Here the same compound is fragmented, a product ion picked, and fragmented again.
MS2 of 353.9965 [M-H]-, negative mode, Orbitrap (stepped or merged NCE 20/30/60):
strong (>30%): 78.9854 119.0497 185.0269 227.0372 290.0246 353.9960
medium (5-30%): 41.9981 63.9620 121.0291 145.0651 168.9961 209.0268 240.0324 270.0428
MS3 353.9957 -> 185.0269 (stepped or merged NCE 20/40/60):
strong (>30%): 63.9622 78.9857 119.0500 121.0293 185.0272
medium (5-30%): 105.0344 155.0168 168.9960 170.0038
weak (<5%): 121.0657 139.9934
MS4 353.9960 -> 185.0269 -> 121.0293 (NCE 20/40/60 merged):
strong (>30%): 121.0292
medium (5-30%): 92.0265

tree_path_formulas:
C12H14Cl2NO5S- -(C4H5Cl2NO2)-> C8H9O3S-
formula	C12H15Cl2NO5S
class	Benzenoids > Benzene and substituted derivatives > Benzenesulfonyl compounds
smiles	S(C)(=O)(=O)c1ccc(C(O)C(CO)NC(=O)C(Cl)Cl)cc1
name	thiamphenicol
